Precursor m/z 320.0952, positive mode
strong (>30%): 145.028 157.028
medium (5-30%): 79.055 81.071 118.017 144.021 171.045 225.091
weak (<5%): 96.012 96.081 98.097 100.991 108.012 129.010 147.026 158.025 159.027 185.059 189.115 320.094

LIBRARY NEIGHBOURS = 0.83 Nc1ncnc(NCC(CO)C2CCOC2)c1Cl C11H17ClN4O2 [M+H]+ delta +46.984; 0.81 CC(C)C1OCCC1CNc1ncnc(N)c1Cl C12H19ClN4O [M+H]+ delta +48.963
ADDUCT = [M+H]+
CANDIDATE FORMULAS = C10H23Cl2N3O2S (-2.8 ppm), C11H18ClN5O2S (+3.0 ppm), C9H14FN7O3S (+5.1 ppm), C10H19F2NO6S (-6.9 ppm); 57 CHNOPSFCl formulas within 10 ppm
FORMULA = C11H18ClN5O2S
SMILES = CS(=O)(=O)NC1CCCC1CNc1ncnc(N)c1Cl
INSTRUMENT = Bruker timsTOF Pro 2
COLLISION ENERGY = 40 eV
CCS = 167.1
